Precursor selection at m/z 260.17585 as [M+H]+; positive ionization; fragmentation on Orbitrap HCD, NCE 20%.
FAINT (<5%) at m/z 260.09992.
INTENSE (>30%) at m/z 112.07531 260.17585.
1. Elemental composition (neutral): C15H21N3O
2. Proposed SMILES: C1CC(=O)N(CCN2CCCC2c2cccnc2)C1
3. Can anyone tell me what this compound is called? 1-{2-[2-(pyridin-3-yl)pyrrolidin-1-yl]ethyl}pyrrolidin-2-one
